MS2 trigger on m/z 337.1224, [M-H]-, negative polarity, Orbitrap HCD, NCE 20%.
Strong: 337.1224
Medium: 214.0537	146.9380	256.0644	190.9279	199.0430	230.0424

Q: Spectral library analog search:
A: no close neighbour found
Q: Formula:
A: C16H22N2O4S
Q: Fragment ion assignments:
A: 256.0644 C11H14NO4S-; 214.0537 C9H12NO3S-; 199.0430 C9H11O3S-
Q: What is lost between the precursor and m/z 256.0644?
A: C5H7N
Q: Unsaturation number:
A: 7
Q: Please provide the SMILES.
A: c1(C(O)CNS(=O)(=O)c2ccc(OCC)c(C)c2)cccn1C
